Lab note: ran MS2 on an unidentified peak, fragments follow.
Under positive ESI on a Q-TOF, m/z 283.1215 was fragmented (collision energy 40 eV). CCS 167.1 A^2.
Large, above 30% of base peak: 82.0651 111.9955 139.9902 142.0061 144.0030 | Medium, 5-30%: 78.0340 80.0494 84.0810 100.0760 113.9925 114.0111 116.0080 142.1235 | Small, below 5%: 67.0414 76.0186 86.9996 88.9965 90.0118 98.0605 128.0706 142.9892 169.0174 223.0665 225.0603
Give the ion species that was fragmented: [M+H]+. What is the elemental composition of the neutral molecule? C14H19ClN2O2. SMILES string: CCCOC1CCCN(C(=O)c2cncc(Cl)c2)C1.
